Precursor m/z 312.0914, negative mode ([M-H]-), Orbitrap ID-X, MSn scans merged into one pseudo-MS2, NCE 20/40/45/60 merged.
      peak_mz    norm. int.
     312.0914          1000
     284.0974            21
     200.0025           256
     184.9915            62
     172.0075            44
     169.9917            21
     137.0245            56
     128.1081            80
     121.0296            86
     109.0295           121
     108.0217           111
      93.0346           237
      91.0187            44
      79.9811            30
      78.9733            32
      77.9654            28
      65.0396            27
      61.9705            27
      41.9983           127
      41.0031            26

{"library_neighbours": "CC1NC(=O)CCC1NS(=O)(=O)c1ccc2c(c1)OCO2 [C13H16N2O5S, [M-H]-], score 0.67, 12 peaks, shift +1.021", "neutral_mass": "313.0984", "candidate_formulas": "C9H18Cl2FN7 (+0.6 ppm), C14H19NO5S (+0.9 ppm), C12H21F2NO2S2 (+1.6 ppm), C9H17ClF5N3O (+2.1 ppm), C15H15N5OS (-3.4 ppm); 23 CHNOPSFCl formulas within 5 ppm", "formula": "C14H19NO5S", "rdbe": "6", "smiles": "O=C(CC(C)C(C)C)NS(=O)(=O)c1ccc2c(c1)OCO2"}
